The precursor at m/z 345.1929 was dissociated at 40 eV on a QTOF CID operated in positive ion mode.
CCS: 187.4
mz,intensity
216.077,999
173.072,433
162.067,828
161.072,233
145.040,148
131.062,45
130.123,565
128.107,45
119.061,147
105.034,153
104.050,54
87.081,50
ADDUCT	[M+H]+
NEUTRAL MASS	344.1848
FORMULA	C18H24N4O3
SMILES	c1(CCNC(=O)N2CCOC(C)(CC)C2)nnc(-c2ccccc2)o1
